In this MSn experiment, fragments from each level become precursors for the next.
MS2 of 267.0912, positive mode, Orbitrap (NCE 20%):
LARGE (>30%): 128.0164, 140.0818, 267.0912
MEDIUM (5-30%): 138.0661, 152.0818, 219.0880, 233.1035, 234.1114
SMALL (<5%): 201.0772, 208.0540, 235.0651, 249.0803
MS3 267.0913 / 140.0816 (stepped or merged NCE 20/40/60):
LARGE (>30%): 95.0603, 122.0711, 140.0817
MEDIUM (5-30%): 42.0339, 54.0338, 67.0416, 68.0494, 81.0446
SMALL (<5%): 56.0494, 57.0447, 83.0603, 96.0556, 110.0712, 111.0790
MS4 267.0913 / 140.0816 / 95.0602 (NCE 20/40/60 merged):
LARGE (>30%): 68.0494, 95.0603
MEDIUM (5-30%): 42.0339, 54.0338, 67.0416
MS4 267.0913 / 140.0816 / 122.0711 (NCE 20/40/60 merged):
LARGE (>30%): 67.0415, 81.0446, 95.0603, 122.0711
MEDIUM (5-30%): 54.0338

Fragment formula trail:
C11H15N4O2S+, minus C5H5NOS gives C6H10N3O+, minus CH3NO gives C5H7N2+
C11H15N4O2S+, minus C5H5NOS gives C6H10N3O+, minus H2O gives C6H8N3+
Question: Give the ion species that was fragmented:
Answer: [M+H]+
Question: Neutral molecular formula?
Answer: C11H14N4O2S
Question: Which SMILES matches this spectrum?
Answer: COc1cc(CN(C)c2nccc(CO)n2)sn1
Question: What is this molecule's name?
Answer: (2-{[(3-methoxy-1,2-thiazol-5-yl)methyl](methyl)amino}pyrimidin-4-yl)methanol
